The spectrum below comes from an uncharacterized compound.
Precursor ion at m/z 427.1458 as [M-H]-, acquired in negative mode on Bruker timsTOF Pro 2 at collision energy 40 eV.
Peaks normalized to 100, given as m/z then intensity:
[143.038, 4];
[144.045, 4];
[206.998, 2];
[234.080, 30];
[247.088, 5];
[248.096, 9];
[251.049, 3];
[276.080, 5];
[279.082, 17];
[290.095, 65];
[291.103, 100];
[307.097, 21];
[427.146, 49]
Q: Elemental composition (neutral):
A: C21H24N4O4S
Q: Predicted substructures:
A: amide, phenol, sulfonamide, benzene ring, pyridine
Q: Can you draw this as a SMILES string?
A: CCN(CC)S(=O)(=O)c1ccc2nc(O)cc(C(=O)NCCc3ccccn3)c2c1
